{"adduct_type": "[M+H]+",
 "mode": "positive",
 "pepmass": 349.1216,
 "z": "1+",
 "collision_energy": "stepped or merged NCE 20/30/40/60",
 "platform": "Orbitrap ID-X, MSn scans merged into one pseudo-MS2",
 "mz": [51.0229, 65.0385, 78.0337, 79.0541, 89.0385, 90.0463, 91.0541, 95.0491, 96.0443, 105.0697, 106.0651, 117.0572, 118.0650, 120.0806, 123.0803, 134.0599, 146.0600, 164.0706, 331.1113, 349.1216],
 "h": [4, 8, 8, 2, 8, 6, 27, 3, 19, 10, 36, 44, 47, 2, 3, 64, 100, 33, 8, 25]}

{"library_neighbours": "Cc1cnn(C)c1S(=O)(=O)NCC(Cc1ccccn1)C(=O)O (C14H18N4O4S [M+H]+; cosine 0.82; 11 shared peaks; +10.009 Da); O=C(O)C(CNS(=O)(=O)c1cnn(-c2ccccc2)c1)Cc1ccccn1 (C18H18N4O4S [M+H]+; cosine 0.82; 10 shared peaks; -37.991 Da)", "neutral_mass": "348.1144", "candidate_formulas": "C17H20N2O4S (-0.2 ppm), C15H22F2N2OS2 (+0.5 ppm), C9H24N4O6S2 (+1.7 ppm), C18H21O5P (+4.8 ppm); 52 CHNOPSFCl formulas within 5 ppm", "formula": "C17H20N2O4S", "smiles": "O=C(O)C(CNS(=O)(=O)c1cc(C)ccc1C)Cc1ccccn1"}
